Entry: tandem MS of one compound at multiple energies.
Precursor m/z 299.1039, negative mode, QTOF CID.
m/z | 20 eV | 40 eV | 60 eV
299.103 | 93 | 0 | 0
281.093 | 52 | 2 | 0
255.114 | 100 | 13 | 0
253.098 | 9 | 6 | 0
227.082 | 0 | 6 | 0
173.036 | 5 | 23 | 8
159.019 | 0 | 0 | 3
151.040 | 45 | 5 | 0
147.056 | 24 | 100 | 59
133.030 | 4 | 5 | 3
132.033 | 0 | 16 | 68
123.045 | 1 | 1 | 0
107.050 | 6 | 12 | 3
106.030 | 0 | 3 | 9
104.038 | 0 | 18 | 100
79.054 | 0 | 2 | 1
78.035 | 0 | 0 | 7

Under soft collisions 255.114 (C15H15N2O2-) leads; under hard collisions 104.038 (C6H4N2-) leads.
How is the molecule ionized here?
[M-H]-
What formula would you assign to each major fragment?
281.093 C16H13N2O3-; 255.114 C15H15N2O2-; 173.036 C9H5N2O2-; 151.040 C8H7O3-; 147.056 C8H7N2O-; 132.033 C7H4N2O-; 107.050 C7H7O-; 104.038 C6H4N2-
Best-fit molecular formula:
C16H16N2O4
Compound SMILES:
Cc1nc2cc(NC(=O)C3CC=CCC3C(=O)O)ccc2o1
